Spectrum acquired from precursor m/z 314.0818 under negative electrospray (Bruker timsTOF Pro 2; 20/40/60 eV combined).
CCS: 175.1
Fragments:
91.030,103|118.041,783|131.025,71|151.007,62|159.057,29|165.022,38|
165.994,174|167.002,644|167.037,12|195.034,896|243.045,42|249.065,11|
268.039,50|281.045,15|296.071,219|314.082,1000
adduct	[M-H]-
neutral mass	315.0887
precursor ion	C15H13ClN5O-
neutral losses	H2O (water) to 296.071
formula	C15H14ClN5O
groups	amide, aniline nitrogen, benzene ring, pyridine, aryl chloride
smiles	CCNc1ccc(Cl)cc1NC(=O)c1ccc2nncn2c1
